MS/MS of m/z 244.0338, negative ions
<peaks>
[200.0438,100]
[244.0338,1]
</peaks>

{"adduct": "[M-H]-", "candidate_formulas": "C9H6F3N3O2 (-0.5 ppm), C7H17ClNO2PS (+1.9 ppm), C11H10ClF2NO (-3.4 ppm), C5H16N3O2PS2 (-4.4 ppm), C12H8FN3S (-5.0 ppm); 12 CHNOPSFCl formulas within 5 ppm", "formula": "C9H6F3N3O2", "precursor_ion": "C9H5F3N3O2-", "neutral_losses": "CO2 (carbon dioxide) to 200.0438", "groups": "carboxylic acid, pyrazole, pyrimidine, trifluoromethyl", "smiles": "Cc1cc(C(=O)O)n2nc(C(F)(F)F)cc2n1", "instrument": "Orbitrap ID-X", "collision_energy": "NCE 15%"}
